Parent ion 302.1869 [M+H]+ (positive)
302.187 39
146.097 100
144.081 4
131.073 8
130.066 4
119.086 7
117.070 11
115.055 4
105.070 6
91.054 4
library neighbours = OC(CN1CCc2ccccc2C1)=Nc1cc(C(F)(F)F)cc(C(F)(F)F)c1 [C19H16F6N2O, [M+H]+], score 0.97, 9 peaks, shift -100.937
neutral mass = 301.1790
candidate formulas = C12H26F3N3S (-1.1 ppm), C8H25FN7O2P (+1.6 ppm), C17H23N3O2 (+2.0 ppm), C15H28NO3P (-3.5 ppm), C16H28ClNO2 (-4.1 ppm); 14 CHNOPSFCl formulas within 10 ppm
formula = C17H23N3O2
smiles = NC(=O)C1CCN(C(=O)CN2CCc3ccccc3C2)CC1
instrument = Bruker timsTOF Pro 2
collision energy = stepped 20/40/60 eV
ccs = 171.6
